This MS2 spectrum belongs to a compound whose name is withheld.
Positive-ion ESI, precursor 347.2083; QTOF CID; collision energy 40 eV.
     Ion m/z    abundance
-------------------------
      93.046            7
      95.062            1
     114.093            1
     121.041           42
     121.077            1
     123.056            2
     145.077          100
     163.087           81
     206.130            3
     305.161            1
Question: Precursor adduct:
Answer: [M+H]+
Question: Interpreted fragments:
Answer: 206.130 C11H16N3O+, 163.087 C9H11N2O+, 145.077 C9H9N2+, 121.041 C6H5N2O+, 93.046 C5H5N2+
Question: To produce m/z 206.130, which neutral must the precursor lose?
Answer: C7H11NO2
Question: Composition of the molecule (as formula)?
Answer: C18H26N4O3
Question: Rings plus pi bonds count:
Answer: 8
Question: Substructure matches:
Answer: amide, lactam, aniline nitrogen, pyridine
Question: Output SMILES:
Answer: CC(C)Nc1ncccc1C(=O)NC1CCN(C2CCOCC2)C1=O
